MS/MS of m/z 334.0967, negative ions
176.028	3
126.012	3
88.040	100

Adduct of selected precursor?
[M-H]-
Formulas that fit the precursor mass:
C16H18ClN3O3 (+0.9 ppm), C15H18N3O4P (+1.4 ppm), C13H25Cl2F2NS (-3.9 ppm); 71 CHNOPSFCl formulas within 10 ppm
Formula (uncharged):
C16H18ClN3O3
Which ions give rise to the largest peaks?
88.040 C3H6NO2-
Detected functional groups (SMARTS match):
carboxylic acid; amide; benzene ring; pyrazole; aryl chloride
Which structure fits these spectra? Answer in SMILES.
Cc1nn(-c2ccc(Cl)cc2)c(C)c1CC(=O)N(C)CC(=O)O
Which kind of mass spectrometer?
Bruker timsTOF Pro 2
Collision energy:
60 eV
CCS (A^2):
180.3
